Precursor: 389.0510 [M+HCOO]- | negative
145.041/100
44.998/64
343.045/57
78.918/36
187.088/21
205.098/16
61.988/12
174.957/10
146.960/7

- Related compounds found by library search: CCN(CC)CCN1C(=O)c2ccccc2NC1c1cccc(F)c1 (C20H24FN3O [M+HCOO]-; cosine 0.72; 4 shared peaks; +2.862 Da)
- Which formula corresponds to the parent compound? C17H17BrN2O
- What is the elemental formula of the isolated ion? C18H18BrN2O3-
- Are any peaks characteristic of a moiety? 78.918 = bromide
- Substructures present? lactam; aniline nitrogen; benzene ring; aryl bromide
- Library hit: 2-(4-bromophenyl)-3-propyl-2,3-dihydroquinazolin-4(1H)-one
- Canonical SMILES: CCCN1C(=O)c2ccccc2NC1c1ccc(Br)cc1
- Instrument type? Orbitrap ID-X, MSn scans merged into one pseudo-MS2
- CE: stepped or merged NCE 15/20/40/60
